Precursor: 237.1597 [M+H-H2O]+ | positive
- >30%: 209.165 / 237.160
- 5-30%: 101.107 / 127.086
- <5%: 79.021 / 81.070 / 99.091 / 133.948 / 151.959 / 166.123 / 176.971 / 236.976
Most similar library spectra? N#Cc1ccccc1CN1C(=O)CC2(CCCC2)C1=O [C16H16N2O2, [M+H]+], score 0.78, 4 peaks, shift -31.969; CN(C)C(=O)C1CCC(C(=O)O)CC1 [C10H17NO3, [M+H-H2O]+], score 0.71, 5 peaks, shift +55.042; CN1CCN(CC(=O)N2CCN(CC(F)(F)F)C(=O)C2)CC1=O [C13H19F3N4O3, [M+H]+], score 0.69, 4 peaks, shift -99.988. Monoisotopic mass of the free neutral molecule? 254.1630. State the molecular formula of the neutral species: C13H22N2O3. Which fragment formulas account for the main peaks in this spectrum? 209.165 C12H21N2O+, 127.086 C6H11N2O+, 101.107 C5H13N2+. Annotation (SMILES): CN1CCN(C(=O)CC2(C(=O)O)CCCC2)CC1. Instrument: Orbitrap ID-X. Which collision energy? 20% (normalized).
